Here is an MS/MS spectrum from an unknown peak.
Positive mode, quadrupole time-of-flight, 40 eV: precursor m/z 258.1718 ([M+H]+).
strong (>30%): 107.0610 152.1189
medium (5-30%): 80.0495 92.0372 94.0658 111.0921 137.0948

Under [M+H]+, neutral M equals 258.1718 - 1.0073 = 257.1645 Da.
10 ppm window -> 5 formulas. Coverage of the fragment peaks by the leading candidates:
C14H19N5 +1.9 ppm, 100%
C11H20FN5O -2.6 ppm, 100%
C13H24ClN3 -5.3 ppm, 59%
C13H23NO4 +7.1 ppm, 10%
Tie-break: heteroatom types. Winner C14H19N5 (+1.9 ppm, RDBE 8); runner-up C11H20FN5O needs more element kinds.
Here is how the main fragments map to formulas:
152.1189 C8H14N3+, loss of C6H6N2
137.0948 C7H11N3+, loss of C7H9N2
107.0610 C6H7N2+, loss of C8H13N3
94.0658 C6H8N+, loss of C8H12N4
92.0372 C5H4N2+, loss of C9H16N3
80.0495 C5H6N+, loss of C9H14N4
Here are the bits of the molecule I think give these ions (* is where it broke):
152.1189 *N(C)c1cc(CC)nc(C)n1
137.0948 *N(C)Cc1ccc(N)nc1
107.0610 *Cc1ccc(N)nc1
94.0658 *Cc1ccc(*)nc1
Best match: CCc1cc(N(C)Cc2ccc(N)nc2)nc(C)n1 [C14H19N5]
